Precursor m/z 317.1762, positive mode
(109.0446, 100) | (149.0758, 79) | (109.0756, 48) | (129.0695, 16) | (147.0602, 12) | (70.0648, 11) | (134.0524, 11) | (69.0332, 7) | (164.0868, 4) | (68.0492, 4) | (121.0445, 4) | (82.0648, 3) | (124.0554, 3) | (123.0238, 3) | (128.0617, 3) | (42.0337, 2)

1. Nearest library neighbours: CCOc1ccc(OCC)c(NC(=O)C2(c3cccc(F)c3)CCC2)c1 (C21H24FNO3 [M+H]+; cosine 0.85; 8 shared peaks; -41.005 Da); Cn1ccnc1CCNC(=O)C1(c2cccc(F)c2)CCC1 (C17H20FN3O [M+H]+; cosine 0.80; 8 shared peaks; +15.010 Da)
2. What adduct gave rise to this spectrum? [M+H]+
3. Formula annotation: C17H21FN4O
4. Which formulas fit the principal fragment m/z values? 149.0758 C10H10F+; 147.0602 C10H8F+; 129.0695 C10H9+; 109.0756 C6H9N2+; 109.0446 C7H6F+
5. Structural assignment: Cn1cc(CCNC(=O)N2CCCC2c2ccc(F)cc2)cn1
6. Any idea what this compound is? 2-(4-fluorophenyl)-N-[2-(1-methyl-1H-pyrazol-4-yl)ethyl]pyrrolidine-1-carboxamide
7. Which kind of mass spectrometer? Orbitrap ID-X
8. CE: 60% (normalized)
